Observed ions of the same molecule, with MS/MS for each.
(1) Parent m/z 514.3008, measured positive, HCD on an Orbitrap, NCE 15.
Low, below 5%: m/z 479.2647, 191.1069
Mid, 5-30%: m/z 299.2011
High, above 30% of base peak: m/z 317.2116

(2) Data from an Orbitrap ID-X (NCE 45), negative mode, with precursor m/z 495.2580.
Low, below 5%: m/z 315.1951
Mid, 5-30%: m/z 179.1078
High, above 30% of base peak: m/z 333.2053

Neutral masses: 496.2670 from 514.3008 as [M+NH4]+, 496.2653 from 495.2580 as [M-H]-.
- What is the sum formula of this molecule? C26H40O9
- Formula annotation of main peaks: from the [M+NH4]+ precursor, 479.2647 C26H39O8+, 317.2116 C20H29O3+, 299.2011 C20H27O2+
- Class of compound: Terpene glycosides
- Compound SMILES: CC(C)c1cc2c(c(O)c1OC1OC(CO)C(O)C(O)C1O)CC1(O)CCC(O)C(C)(C)C1CC2
